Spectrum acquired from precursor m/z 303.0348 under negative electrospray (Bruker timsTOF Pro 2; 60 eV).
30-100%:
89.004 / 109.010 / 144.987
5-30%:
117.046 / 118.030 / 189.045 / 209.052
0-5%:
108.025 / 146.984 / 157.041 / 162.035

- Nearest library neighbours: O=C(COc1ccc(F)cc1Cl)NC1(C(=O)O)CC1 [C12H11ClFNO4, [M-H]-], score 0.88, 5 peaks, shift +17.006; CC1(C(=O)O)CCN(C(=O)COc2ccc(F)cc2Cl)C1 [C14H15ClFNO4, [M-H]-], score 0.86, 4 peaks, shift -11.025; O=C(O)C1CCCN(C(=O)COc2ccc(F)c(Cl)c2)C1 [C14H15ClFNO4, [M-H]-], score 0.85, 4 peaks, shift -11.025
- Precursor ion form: [M-H]-
- Composition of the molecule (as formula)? C15H10ClFN2O2
- Note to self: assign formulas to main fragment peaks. 144.987 C6H3ClFO-, 118.030 C7H4NO-, 117.046 C7H5N2-, 109.010 C6H2FO-
- Structure, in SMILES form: N#Cc1ccc(NC(=O)COc2ccc(F)cc2Cl)cc1
